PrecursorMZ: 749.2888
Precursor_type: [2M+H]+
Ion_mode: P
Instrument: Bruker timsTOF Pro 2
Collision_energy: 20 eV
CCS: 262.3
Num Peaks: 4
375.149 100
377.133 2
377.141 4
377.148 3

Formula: C18H22N4O3S
Precursor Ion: C36H45N8O6S2+
